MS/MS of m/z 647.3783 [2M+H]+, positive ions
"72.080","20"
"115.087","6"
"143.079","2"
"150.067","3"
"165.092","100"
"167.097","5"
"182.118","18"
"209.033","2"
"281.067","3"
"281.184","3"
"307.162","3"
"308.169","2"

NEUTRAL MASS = 323.1845
FORMULA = C16H25N3O4
PRECURSOR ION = C32H51N6O8+
FRAGMENTS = 182.118 C10H16NO2+; 165.092 C10H13O2+; 72.080 C4H10N+
RDBE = 6
SMILES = COc1ccc(CCNC(=O)C(NC(N)=O)C(C)C)cc1OC
INSTRUMENT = Bruker timsTOF Pro 2
COLLISION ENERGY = 60 eV
CCS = 236.7
